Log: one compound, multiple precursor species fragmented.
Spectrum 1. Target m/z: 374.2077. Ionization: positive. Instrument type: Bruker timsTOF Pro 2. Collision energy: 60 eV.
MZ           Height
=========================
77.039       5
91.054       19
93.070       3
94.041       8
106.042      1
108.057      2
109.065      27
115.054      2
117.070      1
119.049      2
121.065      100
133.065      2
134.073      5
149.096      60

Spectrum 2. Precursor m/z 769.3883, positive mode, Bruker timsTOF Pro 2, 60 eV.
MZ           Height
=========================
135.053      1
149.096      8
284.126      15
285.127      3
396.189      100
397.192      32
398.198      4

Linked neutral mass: 373.2004 from 374.2077 as [M+H]+; 373.1995 from 769.3883 as [2M+Na]+
Question: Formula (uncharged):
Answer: C20H27N3O4
Question: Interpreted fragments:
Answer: from the [M+H]+ precursor, 149.096 C10H13O+; 134.073 C7H8N3+; 109.065 C7H9O+; 91.054 C7H7+; 77.039 C6H5+
Question: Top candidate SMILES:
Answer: COc1ccc(C(C)(C)C(=O)N2CCOC(c3noc(C(C)C)n3)C2)cc1
